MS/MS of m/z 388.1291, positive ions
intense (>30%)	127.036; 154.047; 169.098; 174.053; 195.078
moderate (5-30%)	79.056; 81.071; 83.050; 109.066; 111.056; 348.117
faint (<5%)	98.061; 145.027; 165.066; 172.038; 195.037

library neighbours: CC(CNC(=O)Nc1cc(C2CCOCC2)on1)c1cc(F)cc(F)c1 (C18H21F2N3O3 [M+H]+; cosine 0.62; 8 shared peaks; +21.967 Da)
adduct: [M+H]+
formula: C17H17F4N3O3
precursor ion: C17H18F4N3O3+
smiles: O=C(NCC(F)(F)c1cc(F)cc(F)c1)Nc1cc(C2CCOCC2)on1
instrument: Bruker timsTOF Pro 2
collision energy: 40 eV
ccs: 194.8
